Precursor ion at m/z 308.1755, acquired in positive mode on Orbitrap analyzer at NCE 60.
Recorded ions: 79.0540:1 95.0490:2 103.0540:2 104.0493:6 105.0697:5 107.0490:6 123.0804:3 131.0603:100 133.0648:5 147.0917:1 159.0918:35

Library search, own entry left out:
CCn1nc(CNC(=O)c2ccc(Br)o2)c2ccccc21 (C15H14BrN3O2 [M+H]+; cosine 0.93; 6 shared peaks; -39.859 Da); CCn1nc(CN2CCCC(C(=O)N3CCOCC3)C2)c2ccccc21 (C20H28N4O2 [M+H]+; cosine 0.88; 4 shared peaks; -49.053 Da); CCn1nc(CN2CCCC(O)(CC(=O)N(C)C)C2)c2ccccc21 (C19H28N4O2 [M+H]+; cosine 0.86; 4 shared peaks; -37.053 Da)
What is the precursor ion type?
[M+H]+
Formulas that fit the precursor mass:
C9H19F2N9O (+0.5 ppm), C19H21N3O (-0.8 ppm), C11H25N5O3S (+1.3 ppm), C11H23ClFN7 (-1.7 ppm); 8 CHNOPSFCl formulas within 5 ppm
Chemical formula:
C19H21N3O
Give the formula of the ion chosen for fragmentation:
C19H22N3O+
Identify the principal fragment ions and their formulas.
159.0918 C10H11N2+; 133.0648 C9H9O+; 131.0603 C8H7N2+; 105.0697 C8H9+; 104.0493 C7H6N+
Index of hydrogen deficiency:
11
Connectivity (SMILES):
c1(C(=O)NCc2nn(CC)c3ccccc23)cc(C)cc(C)c1
Assigned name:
N-[(1-ethyl-1H-indazol-3-yl)methyl]-3,5-dimethylbenzamide
